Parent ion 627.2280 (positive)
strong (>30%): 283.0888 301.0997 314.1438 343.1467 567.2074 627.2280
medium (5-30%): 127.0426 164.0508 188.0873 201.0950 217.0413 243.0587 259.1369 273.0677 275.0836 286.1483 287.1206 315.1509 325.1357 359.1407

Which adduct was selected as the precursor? [M+H]+. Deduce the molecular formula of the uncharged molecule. C31H32F2N4O8. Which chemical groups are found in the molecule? carboxylic acid, amide, alcohol, aniline nitrogen, carbamate, benzene ring, pyridine. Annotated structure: C1(n2cc(C(=O)O)c(=O)c3cc(F)c(N4CCC(O)(COc5ccc(N6CC(CNC(C)=O)OC6=O)cc5F)CC4)cc32)CC1. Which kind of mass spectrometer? Orbitrap ID-X. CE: NCE 20/30/60 merged.
